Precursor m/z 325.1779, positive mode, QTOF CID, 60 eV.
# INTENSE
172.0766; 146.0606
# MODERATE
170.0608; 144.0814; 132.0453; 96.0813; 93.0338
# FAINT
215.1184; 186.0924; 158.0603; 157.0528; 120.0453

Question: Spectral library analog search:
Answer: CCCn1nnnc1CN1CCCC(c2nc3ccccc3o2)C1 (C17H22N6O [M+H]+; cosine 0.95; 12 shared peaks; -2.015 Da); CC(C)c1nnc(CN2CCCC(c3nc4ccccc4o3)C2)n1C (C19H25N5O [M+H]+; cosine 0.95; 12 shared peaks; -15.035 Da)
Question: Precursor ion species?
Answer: [M+H]+
Question: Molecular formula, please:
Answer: C17H20N6O
Question: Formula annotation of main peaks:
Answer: 172.0766 C11H10NO+; 170.0608 C11H8NO+; 146.0606 C9H8NO+; 132.0453 C8H6NO+; 96.0813 C6H10N+
Question: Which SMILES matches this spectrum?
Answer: c1ccc2oc(C3CCCN(Cc4nnnn4C4CC4)C3)nc2c1
Question: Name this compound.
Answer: 2-{1-[(1-cyclopropyl-1H-1,2,3,4-tetrazol-5-yl)methyl]piperidin-3-yl}-1,3-benzoxazole
